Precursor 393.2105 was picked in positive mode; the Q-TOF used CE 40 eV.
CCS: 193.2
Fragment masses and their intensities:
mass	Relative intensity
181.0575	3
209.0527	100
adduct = [M+H]+
fragments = 209.0527 C10H7F2N2O+, 181.0575 C9H7F2N2+
formula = C20H26F2N4O2
rdbe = 9
smiles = CC1CN(C2CCN(C(=O)c3ccc4c(c3)nc(C(F)F)n4C)CC2)CCO1
